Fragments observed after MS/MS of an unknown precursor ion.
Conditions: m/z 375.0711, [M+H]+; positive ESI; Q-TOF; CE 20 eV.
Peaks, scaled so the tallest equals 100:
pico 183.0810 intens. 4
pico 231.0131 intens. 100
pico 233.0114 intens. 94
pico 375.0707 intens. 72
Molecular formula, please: C18H19BrN2O2. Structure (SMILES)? Cc1nn(CC(O)COc2ccc3ccccc3c2)c(C)c1Br.
